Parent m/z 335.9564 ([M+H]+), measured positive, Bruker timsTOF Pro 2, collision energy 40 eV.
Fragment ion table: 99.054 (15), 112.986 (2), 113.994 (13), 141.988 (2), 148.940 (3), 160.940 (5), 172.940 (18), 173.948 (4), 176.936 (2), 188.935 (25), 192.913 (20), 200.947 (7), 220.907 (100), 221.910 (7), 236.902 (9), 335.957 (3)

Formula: C8H7BrFN5O2S
Smiles: Cn1nnc(NS(=O)(=O)c2ccc(Br)cc2F)n1
